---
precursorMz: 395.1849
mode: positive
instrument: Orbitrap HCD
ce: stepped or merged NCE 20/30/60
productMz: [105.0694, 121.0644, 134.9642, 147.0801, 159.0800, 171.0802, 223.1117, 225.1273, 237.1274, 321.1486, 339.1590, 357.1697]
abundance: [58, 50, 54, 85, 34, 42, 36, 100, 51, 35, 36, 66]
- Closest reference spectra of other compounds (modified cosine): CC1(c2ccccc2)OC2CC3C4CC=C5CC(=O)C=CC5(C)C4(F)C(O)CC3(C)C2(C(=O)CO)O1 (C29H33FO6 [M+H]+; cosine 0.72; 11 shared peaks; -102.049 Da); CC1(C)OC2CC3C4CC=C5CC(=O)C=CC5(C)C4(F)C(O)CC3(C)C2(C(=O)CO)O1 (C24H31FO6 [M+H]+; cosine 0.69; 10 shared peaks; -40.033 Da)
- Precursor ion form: [M+H]+
- Give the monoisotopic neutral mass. 394.1792
- Formulas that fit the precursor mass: C12H26F4N6O2S (+0.5 ppm), C21H27FO6 (-3.9 ppm), C17H31O8P (+5.0 ppm); 51 CHNOPSFCl formulas within 5 ppm
- Give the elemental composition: C21H27FO6
- Chemical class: Steroids and steroid derivatives / Hydroxysteroids
- Any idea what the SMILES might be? CC12C=CC(=O)C=C1CCC1C3CC(O)C(O)(C(=O)CO)C3(C)CC(O)C12F
- Name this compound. triamcinolone
